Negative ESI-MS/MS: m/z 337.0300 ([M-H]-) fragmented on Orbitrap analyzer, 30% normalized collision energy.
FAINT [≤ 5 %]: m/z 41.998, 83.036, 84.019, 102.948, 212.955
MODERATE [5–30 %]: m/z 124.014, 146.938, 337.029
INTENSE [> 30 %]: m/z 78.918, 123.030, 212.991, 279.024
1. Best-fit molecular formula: C13H15BrN4O2
2. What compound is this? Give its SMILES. CC(C)c1ccc(OCC(=O)Nc2ncn[nH]2)c(Br)c1
